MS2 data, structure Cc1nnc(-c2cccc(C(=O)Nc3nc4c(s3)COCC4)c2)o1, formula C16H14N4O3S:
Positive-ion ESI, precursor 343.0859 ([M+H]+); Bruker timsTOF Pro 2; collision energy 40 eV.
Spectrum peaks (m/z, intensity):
Peak: 90.034 / 0.13 [C6H4N+]; Peak: 103.055 / 0.03; Peak: 118.029 / 0.17 [C7H4NO+]; Peak: 139.033 / 0.04 [C6H7N2S+]; Peak: 159.056 / 0.32 [C9H7N2O+]; Peak: 187.051 / 1.00 [C10H7N2O2+]
CCS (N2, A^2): 187.0
